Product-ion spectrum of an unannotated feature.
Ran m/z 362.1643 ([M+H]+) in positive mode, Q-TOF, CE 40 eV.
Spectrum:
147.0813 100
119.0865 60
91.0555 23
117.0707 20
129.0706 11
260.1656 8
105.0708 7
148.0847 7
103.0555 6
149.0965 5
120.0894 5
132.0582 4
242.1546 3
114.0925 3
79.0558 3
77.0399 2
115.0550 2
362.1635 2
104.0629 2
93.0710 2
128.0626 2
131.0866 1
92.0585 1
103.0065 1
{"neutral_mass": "361.1557", "fragments": "260.1656 C16H22NO2+, 147.0813 C10H11O+, 129.0706 C10H9+, 119.0865 C9H11+, 117.0707 C9H9+, 105.0708 C8H9+, 103.0555 C8H7+, 91.0555 C7H7+", "diagnostic_ions": "91.0555 = benzyl/tropylium", "formula": "C19H24ClN3O2", "rdbe": "9", "smiles": "OC1CC(Cn2cc(Cl)cn2)CC1NCc1cccc2c1COCC2"}
